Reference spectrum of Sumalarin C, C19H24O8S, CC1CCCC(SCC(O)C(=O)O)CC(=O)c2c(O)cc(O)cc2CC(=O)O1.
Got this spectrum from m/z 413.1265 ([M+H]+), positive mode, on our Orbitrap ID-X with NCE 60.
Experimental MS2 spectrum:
Abundant (>30%):
67.0540	79.0209	81.0696	95.0853	123.0439	167.0339
Less abundant (5-30%):
55.0541	57.0335	58.9948	79.0540	86.9897	93.0695	105.0004	121.0281	123.0800
